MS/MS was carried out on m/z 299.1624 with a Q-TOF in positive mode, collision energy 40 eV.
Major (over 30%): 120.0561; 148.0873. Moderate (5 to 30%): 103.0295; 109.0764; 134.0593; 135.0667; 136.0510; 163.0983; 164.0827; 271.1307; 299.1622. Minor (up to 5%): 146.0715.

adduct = [M+H]+
candidate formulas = C15H18N6O (+3.1 ppm), C15H26N2S2 (+4.6 ppm), C14H25F3OS (-9.0 ppm); 30 CHNOPSFCl formulas within 10 ppm
formula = C15H18N6O
smiles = CCNc1ccc(-c2noc(C(C)c3cnn(C)c3)n2)cn1
